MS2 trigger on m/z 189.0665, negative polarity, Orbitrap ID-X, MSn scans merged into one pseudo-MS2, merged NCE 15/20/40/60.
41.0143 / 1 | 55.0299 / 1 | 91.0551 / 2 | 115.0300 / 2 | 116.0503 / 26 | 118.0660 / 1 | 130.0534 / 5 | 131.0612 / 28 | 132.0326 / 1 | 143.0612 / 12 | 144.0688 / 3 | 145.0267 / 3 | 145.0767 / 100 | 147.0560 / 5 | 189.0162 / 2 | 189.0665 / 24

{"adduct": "[M-H]-", "neutral_mass": "190.0742", "candidate_formulas": "C5H11ClN6 (+2.1 ppm), C10H10N2O2 (-2.4 ppm), C5H10F4N2O (+4.5 ppm)", "formula": "C10H10N2O2", "neutral_losses": "CO2 (carbon dioxide) to 145.0767; CH2O2 (formic acid (or H2O + CO)) to 143.0612", "groups": "carboxylic acid; benzene ring; imidazole", "smiles": "Cc1ccc2ncn(CC(=O)O)c2c1"}
